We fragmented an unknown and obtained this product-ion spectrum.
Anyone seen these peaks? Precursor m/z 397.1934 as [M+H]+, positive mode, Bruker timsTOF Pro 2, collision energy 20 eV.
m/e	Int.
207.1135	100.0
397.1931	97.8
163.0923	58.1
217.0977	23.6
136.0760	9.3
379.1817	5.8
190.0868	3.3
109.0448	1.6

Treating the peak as [M+H]+ leaves a neutral of 397.1934 - 1.0073 = 396.1861 Da.
Of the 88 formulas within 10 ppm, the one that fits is C23H25FN2O3 (+3.0 ppm, RDBE 12).
Diagnostic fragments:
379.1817 C23H24FN2O2+, loss of water (H2O)
217.0977 C12H13N2O2+, loss of C11H13FO
190.0868 C11H12NO2+, loss of C12H14FNO
163.0923 C11H12F+, loss of C12H14N2O3
136.0760 C8H10NO+, loss of C15H16FNO2
Portions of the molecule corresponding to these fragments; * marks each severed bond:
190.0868 *C1CCN(c2ccccc2OC)C1=O
163.0923 *C1(c2ccc(F)cc2)CCCC1
136.0760 *CN(*)c1ccccc1OC
The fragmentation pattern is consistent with C1(=O)C(NC(=O)C2(c3ccc(F)cc3)CCCC2)CCN1c1ccccc1OC, formula C23H25FN2O3.
